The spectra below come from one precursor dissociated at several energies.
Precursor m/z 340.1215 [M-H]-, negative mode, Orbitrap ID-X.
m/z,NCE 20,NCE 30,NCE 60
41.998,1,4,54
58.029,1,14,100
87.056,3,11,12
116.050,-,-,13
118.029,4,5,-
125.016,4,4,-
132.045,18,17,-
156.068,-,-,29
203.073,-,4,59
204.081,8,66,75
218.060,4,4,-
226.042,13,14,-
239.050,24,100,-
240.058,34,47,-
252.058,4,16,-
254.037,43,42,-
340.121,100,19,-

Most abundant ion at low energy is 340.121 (C19H19ClN3O-); at high energy it is 58.029 (C2H4NO-).
Q: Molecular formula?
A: C19H20ClN3O
Q: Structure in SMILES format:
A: NC(=O)CCNCC(c1ccccc1Cl)c1c[nH]c2ccccc12
